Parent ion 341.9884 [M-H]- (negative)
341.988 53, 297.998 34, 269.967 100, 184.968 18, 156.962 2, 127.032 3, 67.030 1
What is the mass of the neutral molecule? 342.9949. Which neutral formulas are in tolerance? C13H11Cl2N3O2S (+2.3 ppm), C11H7ClF5N3S (-3.7 ppm), C8H10F5NO4S2 (-4.3 ppm), C8H5ClF3N5O5 (+7.4 ppm); 107 CHNOPSFCl formulas within 10 ppm. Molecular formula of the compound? C13H11Cl2N3O2S. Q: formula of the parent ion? C13H10Cl2N3O2S-. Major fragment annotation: 297.998 C12H10Cl2N3S-, 269.967 C10H6Cl2N3S-. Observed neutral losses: CO2 (carbon dioxide) to 297.998. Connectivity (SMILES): O=C(O)C1CCCN1c1nnc(-c2cc(Cl)cc(Cl)c2)s1. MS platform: Bruker timsTOF Pro 2. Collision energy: 20/40/60 eV combined. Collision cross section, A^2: 181.0.
